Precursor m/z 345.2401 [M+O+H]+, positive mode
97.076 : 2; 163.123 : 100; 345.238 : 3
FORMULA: C18H28N6
SMILES: n1cc(C2C(CN(C)Cc3ccnc(N)c3)CCCN2C)n(C)c1
INSTRUMENT: Bruker timsTOF Pro 2
COLLISION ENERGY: 20 eV
CCS: 186.7
